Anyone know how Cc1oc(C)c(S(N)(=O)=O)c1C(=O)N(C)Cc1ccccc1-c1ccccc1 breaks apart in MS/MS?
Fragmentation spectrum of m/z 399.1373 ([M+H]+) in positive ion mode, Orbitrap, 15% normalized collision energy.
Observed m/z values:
strong (>30%): 233.059 167.086 [C13H11+]
medium (5-30%): 216.033 [C8H10NO4S+]
weak (<5%): 220.027 202.017 [C7H8NO4S+]
